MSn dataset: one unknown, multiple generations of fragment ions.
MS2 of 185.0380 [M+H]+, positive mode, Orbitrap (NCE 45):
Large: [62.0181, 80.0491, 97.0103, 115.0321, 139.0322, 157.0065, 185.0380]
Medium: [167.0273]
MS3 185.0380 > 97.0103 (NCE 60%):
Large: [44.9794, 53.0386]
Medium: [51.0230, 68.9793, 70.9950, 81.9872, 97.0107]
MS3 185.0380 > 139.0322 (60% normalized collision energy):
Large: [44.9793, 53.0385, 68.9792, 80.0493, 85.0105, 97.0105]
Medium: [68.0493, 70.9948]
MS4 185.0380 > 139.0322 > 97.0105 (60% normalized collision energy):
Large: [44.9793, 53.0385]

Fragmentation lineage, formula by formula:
C7H9N2O2S+ -(CH2O2)-> C6H7N2S+ -(CH2N2)-> C5H5S+
1. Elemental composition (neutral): C7H8N2O2S
2. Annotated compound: 2-amino-4-cyclopropyl-1,3-thiazole-5-carboxylic acid
3. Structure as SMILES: c1(N)nc(C2CC2)c(C(=O)O)s1
